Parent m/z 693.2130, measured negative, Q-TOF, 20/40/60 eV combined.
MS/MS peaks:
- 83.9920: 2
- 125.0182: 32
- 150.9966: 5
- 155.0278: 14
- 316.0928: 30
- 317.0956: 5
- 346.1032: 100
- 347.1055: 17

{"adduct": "[2M-H]-", "neutral_mass": "347.1104", "formula": "C17H18FN3O2S", "groups": "urea, benzene ring, thiazole, aryl fluoride", "smiles": "O=C(NCC1(c2cccc(F)c2)CC1)Nc1nc2c(s1)COCC2"}
